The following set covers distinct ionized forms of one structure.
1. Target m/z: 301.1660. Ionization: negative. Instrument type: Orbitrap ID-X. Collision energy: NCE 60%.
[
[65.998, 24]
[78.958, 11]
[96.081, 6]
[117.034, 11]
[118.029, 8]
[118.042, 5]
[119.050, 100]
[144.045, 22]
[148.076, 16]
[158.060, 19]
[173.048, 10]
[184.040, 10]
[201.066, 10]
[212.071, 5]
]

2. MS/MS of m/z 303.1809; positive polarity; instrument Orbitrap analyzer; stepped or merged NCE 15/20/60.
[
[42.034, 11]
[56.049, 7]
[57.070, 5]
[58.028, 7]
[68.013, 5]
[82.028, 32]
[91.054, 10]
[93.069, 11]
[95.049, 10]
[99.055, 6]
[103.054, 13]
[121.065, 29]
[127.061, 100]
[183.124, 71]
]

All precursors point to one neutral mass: 302.1733 from 301.1660 as [M-H]-; 302.1736 from 303.1809 as [M+H]+.
Formula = C16H22N4O2
Fragments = from the [M+H]+ precursor, 183.124 C8H15N4O+; 127.061 C4H7N4O+; 121.065 C8H9O+; 103.054 C8H7+; 82.028 C4H4NO+
Smiles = CC(c1cccc(O)c1)N(C)C(=O)c1cn(C(C)(C)C)nn1
